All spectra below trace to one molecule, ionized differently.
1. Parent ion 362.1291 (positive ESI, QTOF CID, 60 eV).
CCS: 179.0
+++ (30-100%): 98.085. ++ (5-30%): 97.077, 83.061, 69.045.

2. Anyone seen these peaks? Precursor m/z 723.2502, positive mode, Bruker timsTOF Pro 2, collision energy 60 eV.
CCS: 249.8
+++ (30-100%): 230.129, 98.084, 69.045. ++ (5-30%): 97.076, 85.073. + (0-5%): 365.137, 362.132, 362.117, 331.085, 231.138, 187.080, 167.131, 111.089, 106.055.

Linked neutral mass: 361.1218 from 362.1291 as [M+H]+, 361.1215 from 723.2502 as [2M+H]+
Formula: C16H19N5O3S
Fragments: from the [M+H]+ precursor, 98.085 C5H10N2+, 97.077 C5H9N2+, 83.061 C4H7N2+, 69.045 C3H5N2+
Smiles: CN1CCN(S(=O)(=O)Cc2noc3ccccc23)CC1c1ncc[nH]1
